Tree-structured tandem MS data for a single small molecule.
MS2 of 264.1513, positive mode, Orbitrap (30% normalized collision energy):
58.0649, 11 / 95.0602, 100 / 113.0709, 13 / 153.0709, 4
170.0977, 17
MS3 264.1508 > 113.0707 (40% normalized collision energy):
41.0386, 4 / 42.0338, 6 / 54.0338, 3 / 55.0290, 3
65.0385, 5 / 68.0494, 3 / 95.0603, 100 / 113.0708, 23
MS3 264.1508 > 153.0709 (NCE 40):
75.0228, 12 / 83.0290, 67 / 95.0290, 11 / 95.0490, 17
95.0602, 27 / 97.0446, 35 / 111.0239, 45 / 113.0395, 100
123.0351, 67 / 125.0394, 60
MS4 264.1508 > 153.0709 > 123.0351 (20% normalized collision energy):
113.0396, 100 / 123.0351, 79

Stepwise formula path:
C14H19FN3O+ -(C5H9N3)-> C9H10FO+
{"adduct": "[M+H]+", "formula": "C14H18FN3O", "smiles": "Cc1cc(CNC(C)COc2ccc(F)cc2)n[nH]1"}
